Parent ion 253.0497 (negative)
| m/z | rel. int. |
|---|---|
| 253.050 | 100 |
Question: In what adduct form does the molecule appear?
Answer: [M-H]-
Question: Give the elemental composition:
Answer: C15H10O4
Question: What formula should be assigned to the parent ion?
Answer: C15H9O4-
Question: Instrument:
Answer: Orbitrap ID-X
Question: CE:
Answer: 20% (normalized)
